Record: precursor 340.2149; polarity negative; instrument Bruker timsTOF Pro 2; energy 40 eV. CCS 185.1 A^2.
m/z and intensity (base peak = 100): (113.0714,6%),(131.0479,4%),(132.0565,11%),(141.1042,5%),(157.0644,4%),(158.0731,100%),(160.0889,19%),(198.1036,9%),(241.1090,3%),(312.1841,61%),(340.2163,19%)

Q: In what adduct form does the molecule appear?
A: [M-H]-
Q: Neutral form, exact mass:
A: 341.2216
Q: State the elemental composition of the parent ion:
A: C19H26N5O-
Q: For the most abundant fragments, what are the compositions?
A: 312.1841 C17H22N5O-; 198.1036 C12H12N3-; 160.0889 C9H10N3-; 158.0731 C9H8N3-; 132.0565 C7H6N3-
Q: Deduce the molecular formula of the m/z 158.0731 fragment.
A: C9H8N3-
Q: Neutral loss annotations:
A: C2H4 (ethylene) to 312.1841
Q: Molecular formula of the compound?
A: C19H27N5O
Q: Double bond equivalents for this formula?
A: 9
Q: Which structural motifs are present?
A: amide; tertiary amine; aniline nitrogen; benzene ring; imidazole
Q: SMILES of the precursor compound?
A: CN(C)C1(C(=O)N2CCCN(c3nc4ccccc4[nH]3)CC2)CCC1
